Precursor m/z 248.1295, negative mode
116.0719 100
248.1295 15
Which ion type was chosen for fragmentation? [M-H]-
Elemental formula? C14H19NO3
MS2 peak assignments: 116.0719 C5H10NO2-
Anyone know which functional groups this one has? carboxylic acid, amide, benzene ring
Structural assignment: Cc1cccc(CC(=O)NC(C)CCC(=O)O)c1
Instrument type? Bruker timsTOF Pro 2
Collision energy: 20 eV
Collision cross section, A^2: 161.6
